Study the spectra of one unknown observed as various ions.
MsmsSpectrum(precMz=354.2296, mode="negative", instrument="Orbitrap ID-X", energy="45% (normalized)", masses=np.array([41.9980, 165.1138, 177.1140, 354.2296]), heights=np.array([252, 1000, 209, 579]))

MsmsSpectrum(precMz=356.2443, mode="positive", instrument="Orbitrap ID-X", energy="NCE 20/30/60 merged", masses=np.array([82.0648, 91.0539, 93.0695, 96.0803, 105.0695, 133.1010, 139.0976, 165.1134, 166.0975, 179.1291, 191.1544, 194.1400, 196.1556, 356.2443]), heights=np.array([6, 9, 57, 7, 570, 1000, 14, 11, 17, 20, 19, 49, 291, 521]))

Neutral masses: 355.2369 from 354.2296 as [M-H]-, 355.2370 from 356.2443 as [M+H]+.
- What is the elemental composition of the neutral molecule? C20H29N5O
- Main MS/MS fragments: from the [M-H]- precursor, 177.1140 C9H13N4-, 165.1138 C8H13N4-, 41.9980 CNO-
- Molecular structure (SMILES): C1CN(C(=O)C(C)(C)c2ccc(C)cc2)CCC1c1nc(N(C)C)n[nH]1
